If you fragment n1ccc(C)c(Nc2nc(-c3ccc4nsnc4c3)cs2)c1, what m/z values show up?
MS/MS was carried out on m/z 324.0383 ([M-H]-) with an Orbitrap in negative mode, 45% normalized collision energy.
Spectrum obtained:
HIGH [30-100%] | 132.0559 231.9872 [C9H4N4S2-]
MID [5-30%] | 192.9889 230.9795 [C9H3N4S2-] 290.0496 324.0372 [C15H10N5S2-]
LOW [0-5%] | 57.9751 148.0091 190.9733
